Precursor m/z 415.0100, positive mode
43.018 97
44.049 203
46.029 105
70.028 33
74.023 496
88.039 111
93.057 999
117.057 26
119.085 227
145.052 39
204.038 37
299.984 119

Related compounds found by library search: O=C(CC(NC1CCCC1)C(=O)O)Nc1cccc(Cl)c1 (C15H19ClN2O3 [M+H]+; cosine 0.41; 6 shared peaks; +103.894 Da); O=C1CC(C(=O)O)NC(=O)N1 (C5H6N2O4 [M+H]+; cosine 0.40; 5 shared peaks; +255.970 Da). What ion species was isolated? [M+H]+. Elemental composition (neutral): C16H13BrF2N2O4. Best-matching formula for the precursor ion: C16H14BrF2N2O4+. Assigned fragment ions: 299.984 C12H9BrF2NO+; 145.052 C9H7NO+; 93.057 C6H7N+; 88.039 C3H6NO2+; 74.023 C2H4NO2+; 46.029 CH4NO+; 44.049 C2H6N+; 43.018 C2H3O+. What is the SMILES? NC(CC(=O)Nc1ccc(Oc2cc(F)c(F)cc2Br)cc1)C(=O)O. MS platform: Orbitrap ID-X. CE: NCE 60%.
